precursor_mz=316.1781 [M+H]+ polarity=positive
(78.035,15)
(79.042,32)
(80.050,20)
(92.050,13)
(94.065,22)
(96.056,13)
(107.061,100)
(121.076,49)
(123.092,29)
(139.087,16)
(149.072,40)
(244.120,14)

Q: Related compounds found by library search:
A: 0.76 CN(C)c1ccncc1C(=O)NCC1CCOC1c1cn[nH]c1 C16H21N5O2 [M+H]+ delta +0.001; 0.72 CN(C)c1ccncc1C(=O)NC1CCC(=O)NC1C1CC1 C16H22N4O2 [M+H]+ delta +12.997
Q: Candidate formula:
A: C16H21N5O2
Q: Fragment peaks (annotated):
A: 149.072 C8H9N2O+; 121.076 C7H9N2+; 107.061 C6H7N2+
Q: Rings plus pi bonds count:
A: 9
Q: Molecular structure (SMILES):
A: CN(C)c1ccncc1C(=O)Nc1cnn(CC2CCCO2)c1
Q: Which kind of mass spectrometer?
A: Bruker timsTOF Pro 2
Q: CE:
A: 60 eV
Q: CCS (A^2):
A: 173.1
